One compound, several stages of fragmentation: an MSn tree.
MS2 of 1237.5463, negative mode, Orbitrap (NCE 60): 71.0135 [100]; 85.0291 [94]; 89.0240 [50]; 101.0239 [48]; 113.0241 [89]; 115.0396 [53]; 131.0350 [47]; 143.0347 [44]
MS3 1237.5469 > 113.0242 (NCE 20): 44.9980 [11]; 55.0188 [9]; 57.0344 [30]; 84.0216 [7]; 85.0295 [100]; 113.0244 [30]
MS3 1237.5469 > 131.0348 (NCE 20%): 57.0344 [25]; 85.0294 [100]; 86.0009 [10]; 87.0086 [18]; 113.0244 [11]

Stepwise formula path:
C57H89O29- -(C52H84O26)-> C5H5O3-
C57H89O29- -(C52H82O25)-> C5H7O4-
1. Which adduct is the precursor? [M-H]-
2. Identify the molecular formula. C57H90O29
3. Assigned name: Platyconic acid A
4. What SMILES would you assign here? C1OC(OC2C(O)COC(OC3C(C)OC(OC4C(OC(=O)C56CCC(C)(C)CC5C5=CCC7C8(C)CC(O)C(OC9OC(CO)C(O)C(O)C9O)C(CO)(C(=O)O)C8CCC7(C)C5(C)CC6O)OCC(O)C4O)C(O)C3O)C2O)C(O)C1(O)CO
